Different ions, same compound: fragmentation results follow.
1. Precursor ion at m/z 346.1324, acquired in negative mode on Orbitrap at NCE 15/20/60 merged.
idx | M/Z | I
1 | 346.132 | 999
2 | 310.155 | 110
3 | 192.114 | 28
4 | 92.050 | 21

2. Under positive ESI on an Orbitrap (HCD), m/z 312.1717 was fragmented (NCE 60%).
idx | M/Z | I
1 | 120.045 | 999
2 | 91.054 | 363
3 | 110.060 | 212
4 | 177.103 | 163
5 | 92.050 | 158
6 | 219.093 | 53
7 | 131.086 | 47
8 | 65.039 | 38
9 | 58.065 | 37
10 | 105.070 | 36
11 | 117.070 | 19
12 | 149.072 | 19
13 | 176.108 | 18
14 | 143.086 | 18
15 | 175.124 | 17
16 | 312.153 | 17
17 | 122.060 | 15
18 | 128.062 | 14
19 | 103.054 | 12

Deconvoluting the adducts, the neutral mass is 311.1630 from 346.1324 as [M+Cl]-, 311.1644 from 312.1717 as [M+H]+.
{"formula": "C18H21N3O2", "fragments": "from the [M+H]+ precursor, 177.103 C10H13N2O+, 120.045 C7H6NO+, 92.050 C6H6N+, 91.054 C7H7+, 58.065 C3H8N+", "smiles": "Cc1ccc(C(=O)NCCCNC(=O)Cc2ccccc2)cn1"}
